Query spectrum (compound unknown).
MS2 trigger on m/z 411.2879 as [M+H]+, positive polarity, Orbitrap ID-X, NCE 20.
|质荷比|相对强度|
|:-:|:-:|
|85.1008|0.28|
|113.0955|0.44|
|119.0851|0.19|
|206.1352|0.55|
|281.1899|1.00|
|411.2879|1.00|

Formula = C27H38O3
Smiles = C#CC1(OC(=O)CCCCCC)CCC2C3CCC4=CC(=O)CCC4C3CCC21C
Name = norethisteroneenanthate
